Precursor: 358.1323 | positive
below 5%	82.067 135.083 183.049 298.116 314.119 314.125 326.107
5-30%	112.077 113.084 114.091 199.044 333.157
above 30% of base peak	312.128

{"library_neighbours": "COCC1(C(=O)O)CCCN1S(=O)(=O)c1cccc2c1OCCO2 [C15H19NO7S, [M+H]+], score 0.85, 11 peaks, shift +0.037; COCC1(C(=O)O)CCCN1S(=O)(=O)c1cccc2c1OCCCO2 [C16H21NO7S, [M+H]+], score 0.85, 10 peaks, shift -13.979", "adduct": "[M+H]+", "candidate_formulas": "C16H23NO6S (+1.2 ppm), C18H20N3O3P (+2.2 ppm), C11H18F3N5O5 (-2.7 ppm); 73 CHNOPSFCl formulas within 10 ppm", "formula": "C16H23NO6S", "neutral_losses": "CH2O2 (formic acid (or H2O + CO)) to 312.128", "smiles": "N1(S(=O)(=O)c2ccc(CCOC)cc2)CCCC1(COC)C(=O)O", "instrument": "Bruker timsTOF Pro 2", "collision_energy": "20 eV", "ccs": "174.7"}
